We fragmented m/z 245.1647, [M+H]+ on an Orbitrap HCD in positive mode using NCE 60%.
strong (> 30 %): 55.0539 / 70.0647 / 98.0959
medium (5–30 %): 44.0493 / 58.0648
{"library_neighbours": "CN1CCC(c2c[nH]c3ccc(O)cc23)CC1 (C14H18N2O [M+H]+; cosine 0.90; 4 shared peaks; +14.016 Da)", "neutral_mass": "244.1576", "candidate_formulas": "C15H20N2O (-0.6 ppm), C10H20F4N2 (+4.8 ppm)", "formula": "C15H20N2O", "name": "Rhombifoline", "smiles": "C=CCCN1CC2CC(C1)c1cccc(=O)n1C2"}
